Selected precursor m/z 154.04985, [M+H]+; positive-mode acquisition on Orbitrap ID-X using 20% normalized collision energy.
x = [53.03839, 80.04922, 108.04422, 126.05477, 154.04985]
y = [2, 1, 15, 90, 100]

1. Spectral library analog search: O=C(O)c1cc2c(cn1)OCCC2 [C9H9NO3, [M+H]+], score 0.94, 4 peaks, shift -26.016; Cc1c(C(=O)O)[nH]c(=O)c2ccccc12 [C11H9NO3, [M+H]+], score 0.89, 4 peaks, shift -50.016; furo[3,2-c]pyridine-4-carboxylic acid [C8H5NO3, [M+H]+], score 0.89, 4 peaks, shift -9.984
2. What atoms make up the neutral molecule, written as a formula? C7H7NO3
3. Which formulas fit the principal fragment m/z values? 126.05477 C6H8NO2+, 108.04422 C6H6NO+
4. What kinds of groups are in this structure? carboxylic acid; pyridine
5. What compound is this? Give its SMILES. Cc1cc(C(=O)O)[nH]c(=O)c1
